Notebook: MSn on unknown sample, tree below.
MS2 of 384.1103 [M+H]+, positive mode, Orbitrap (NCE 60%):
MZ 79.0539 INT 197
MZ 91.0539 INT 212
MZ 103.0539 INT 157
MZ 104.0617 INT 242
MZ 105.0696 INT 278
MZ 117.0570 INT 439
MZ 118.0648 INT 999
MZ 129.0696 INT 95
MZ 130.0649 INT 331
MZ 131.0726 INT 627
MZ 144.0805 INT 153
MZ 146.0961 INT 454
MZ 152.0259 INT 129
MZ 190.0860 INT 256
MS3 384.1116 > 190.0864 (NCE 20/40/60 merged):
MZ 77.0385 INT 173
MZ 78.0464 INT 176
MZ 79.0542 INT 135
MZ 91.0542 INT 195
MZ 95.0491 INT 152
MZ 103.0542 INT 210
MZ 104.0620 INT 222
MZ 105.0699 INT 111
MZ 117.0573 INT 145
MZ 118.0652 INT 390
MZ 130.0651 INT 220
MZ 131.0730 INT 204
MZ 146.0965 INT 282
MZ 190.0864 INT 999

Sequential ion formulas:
C20H19ClN3O3+ -(C9H7ClN2O)-> C11H12NO2+
Question: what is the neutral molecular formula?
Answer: C20H18ClN3O3
Question: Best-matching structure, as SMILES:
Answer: c1c(C(C)NC(=O)c2cc3cc(Cl)ccc3[nH]2)cccc1N1CCOC1=O
Question: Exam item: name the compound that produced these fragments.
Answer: 5-chloro-N-{1-[3-(2-oxo-1,3-oxazolidin-3-yl)phenyl]ethyl}-1H-indole-2-carboxamide
